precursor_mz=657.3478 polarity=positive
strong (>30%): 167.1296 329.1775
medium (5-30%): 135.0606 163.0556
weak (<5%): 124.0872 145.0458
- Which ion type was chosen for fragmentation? [2M+H]+
- What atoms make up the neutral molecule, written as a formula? C18H21FN4O
- Proposed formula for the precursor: C36H43F2N8O2+
- What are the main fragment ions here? 329.1775 C18H22FN4O+; 167.1296 C8H15N4+; 163.0556 C10H8FO+
- Which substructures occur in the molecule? amide, benzene ring, aryl fluoride
- Deduced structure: CC(C)c1nnc2n1CCN(C(=O)C1CC1c1ccc(F)cc1)C2
- Instrument: Bruker timsTOF Pro 2
- Collision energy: 60 eV
- Collision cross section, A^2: 251.2
